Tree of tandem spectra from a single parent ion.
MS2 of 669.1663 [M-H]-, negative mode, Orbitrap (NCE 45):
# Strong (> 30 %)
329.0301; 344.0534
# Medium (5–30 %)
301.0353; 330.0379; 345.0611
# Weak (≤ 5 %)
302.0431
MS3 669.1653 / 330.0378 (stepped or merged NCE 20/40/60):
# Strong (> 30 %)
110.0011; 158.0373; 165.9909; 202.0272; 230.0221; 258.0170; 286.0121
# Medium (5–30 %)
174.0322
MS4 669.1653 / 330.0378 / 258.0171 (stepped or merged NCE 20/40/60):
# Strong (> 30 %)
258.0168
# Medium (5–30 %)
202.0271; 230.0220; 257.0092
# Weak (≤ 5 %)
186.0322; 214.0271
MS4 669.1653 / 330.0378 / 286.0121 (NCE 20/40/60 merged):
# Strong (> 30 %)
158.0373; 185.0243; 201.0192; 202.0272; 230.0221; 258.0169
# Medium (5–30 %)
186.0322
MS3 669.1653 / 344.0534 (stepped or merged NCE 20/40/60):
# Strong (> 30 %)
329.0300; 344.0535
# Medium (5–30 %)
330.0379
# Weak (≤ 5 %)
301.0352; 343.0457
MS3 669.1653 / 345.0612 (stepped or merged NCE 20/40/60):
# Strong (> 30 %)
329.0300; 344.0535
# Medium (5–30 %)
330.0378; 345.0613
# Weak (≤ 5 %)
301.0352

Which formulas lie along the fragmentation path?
C29H33O18-, minus C13H23O10 gives C16H10O8-, minus C3H4O2 gives C13H6O6-
C29H33O18-, minus C13H23O10 gives C16H10O8-, minus C2H4O gives C14H6O7-
C29H33O18-, minus C12H21O10 gives C17H12O8-
C29H33O18-, minus C12H20O10 gives C17H13O8-
- Candidate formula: C29H34O18
- Which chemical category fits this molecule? Flavonoids
- Natural-product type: Shikimates and Phenylpropanoids > Flavonoids > Flavonols
- Identity: Limocitrin 3-O-sophoroside
- Proposed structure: COc1cc(-c2oc3c(OC)c(O)cc(O)c3c(=O)c2OC2OC(CO)C(O)C(O)C2OC2OC(CO)C(O)C(O)C2O)ccc1O
